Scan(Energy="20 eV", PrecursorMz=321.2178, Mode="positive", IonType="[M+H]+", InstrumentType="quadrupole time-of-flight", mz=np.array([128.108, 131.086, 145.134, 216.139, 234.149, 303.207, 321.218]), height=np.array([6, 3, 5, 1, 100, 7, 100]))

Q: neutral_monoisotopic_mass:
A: 320.2100
Q: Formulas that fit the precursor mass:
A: C18H28N2O3 (+1.7 ppm), C15H29FN2O4 (-1.9 ppm), C12H29N6O2P (+4.9 ppm), C16H25FN6 (-6.1 ppm), C11H25FN8O2 (+6.5 ppm); 15 CHNOPSFCl formulas within 10 ppm
Q: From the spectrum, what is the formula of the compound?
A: C18H28N2O3
Q: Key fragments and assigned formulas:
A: 303.207 C18H27N2O2+; 234.149 C14H20NO2+; 128.108 C7H14NO+
Q: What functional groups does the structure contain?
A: amide, alcohol, tertiary amine, benzene ring, morpholine
Q: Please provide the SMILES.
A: CC(CNC(=O)C(CCCO)c1ccccc1)N1CCOCC1
Q: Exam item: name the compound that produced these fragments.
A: 5-hydroxy-N-[2-(morpholin-4-yl)propyl]-2-phenylpentanamide
